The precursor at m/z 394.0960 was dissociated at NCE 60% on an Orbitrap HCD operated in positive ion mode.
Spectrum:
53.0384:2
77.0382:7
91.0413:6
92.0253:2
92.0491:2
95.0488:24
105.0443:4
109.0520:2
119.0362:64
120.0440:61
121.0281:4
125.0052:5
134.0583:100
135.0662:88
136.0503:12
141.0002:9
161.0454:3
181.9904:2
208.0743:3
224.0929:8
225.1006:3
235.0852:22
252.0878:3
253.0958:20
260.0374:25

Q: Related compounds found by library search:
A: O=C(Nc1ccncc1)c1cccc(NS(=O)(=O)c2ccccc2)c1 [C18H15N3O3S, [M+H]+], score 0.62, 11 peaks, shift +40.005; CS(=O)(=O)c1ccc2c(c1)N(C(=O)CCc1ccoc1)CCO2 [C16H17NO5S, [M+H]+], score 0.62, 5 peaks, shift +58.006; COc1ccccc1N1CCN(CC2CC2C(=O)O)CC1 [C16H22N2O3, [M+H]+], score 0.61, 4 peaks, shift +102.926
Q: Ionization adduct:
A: [M+H]+
Q: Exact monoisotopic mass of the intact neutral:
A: 393.0896
Q: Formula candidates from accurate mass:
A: C19H15N5O3S (-2.1 ppm), C11H17ClFN9O2S (-2.9 ppm), C19H20FNO3S2 (+4.7 ppm); 81 CHNOPSFCl formulas within 5 ppm
Q: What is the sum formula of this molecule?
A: C19H15N5O3S
Q: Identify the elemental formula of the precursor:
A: C19H16N5O3S+
Q: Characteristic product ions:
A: 77.0382 = phenyl
Q: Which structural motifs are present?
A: amide, aniline nitrogen, sulfonamide, benzene ring, pyridine, imidazole
Q: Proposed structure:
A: S(=O)(=O)(Nc1ccc(C(=O)Nc2nc3ccncc3[nH]2)cc1)c1ccccc1
